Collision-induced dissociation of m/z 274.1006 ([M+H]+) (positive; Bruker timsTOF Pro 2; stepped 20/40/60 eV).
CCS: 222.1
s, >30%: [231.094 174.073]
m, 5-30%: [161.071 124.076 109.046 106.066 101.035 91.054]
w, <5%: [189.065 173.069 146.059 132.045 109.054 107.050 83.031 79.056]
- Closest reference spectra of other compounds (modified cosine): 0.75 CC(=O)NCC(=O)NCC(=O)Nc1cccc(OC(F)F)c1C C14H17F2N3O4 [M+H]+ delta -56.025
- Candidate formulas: C11H13F2N3O3 (+3.0 ppm), C16H16ClNO (+4.7 ppm), C8H20ClN3O3S (+7.1 ppm), C13H20ClNOS (-7.7 ppm); 25 CHNOPSFCl formulas within 10 ppm
- What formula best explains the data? C11H13F2N3O3
- SMILES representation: O(c1cccc(NC(=O)CNC(N)=O)c1C)C(F)F
